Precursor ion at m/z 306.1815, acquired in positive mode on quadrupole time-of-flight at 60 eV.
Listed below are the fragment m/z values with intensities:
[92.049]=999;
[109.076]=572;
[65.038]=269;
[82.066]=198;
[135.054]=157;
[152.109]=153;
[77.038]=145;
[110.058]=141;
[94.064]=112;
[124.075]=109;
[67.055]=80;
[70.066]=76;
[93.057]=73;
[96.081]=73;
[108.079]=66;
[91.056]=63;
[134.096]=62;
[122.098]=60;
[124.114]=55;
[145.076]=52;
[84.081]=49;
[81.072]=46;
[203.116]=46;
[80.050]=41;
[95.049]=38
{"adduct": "[M+H]+", "neutral_mass": "305.1739", "precursor_ion": "C16H24N3O3+", "fragments": "135.054 C7H7N2O+, 109.076 C6H9N2+, 92.049 C6H6N+, 82.066 C5H8N+, 65.038 C5H5+", "formula": "C16H23N3O3", "rdbe": "7", "groups": "carboxylic acid, amide, tertiary amine, pyridine, piperidine", "smiles": "C(=O)(O)C(CC)N1CCC(C(=O)Nc2ccc(C)cn2)CC1"}
